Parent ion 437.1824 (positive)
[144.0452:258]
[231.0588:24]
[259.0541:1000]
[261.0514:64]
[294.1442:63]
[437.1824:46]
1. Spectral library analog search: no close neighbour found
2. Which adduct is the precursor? [M+H]+
3. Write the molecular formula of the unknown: C21H26F2N4O2S
4. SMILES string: CN(CC(F)F)C1CCN(C(=O)C2CSCN2C(=O)c2c[nH]c3ccccc23)CC1
5. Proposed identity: N-(2,2-difluoroethyl)-1-[3-(1H-indole-3-carbonyl)-1,3-thiazolidine-4-carbonyl]-N-methylpiperidin-4-amine
6. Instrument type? Bruker timsTOF Pro 2
7. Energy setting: 20 eV
8. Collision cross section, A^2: 194.7
